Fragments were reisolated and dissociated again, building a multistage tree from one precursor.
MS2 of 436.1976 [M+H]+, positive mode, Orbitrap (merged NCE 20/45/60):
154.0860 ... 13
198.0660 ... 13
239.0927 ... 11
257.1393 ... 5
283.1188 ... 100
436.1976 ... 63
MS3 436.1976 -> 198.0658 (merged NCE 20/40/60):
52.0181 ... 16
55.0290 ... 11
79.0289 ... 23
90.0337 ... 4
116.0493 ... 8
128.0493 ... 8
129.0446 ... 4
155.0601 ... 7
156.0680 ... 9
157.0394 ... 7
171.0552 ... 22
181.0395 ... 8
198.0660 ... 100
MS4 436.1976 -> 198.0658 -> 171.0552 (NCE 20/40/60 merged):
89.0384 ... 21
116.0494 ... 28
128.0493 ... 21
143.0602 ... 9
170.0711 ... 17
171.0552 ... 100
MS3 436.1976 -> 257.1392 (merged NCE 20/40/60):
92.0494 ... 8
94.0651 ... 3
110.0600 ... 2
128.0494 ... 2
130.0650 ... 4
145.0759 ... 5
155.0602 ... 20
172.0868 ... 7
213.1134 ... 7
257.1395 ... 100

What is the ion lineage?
C23H26N5O4+ -(C12H18N2O3)-> C11H8N3O+ -(CHN)-> C10H7N2O+
C23H26N5O4+ -(C9H9NO3)-> C14H17N4O+
Suggest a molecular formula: C23H25N5O4. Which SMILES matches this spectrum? COc1cc(NC(=O)Nc2cccc(-c3ccc(N4CCOCC4)nn3)c2)cc(OC)c1. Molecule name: 3-(3,5-DIMETHOXYPHENYL)-1-{3-[6-(MORPHOLIN-4-YL)PYRIDAZIN-3-YL]PHENYL}UREA.
